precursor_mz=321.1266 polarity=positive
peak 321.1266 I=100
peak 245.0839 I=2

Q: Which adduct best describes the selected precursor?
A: [M+H]+
Q: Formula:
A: C16H20N2O3S
Q: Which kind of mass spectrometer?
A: Orbitrap ID-X
Q: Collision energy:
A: 20% (normalized)
